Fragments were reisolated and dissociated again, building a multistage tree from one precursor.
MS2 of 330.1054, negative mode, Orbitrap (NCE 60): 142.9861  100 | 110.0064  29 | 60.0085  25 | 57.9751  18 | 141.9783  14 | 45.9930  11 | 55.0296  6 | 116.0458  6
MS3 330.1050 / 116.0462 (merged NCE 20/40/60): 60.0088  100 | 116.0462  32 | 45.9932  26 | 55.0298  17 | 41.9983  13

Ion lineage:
C12H20N5O2S2-, minus C9H14N2S2 gives C3H6N3O2-
Adduct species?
[M-H]-
What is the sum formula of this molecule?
C12H21N5O2S2
Elucidated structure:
CNC(=C[N+](=O)[O-])NCCSCc1csc(CN(C)C)n1
So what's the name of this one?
Axid Ar
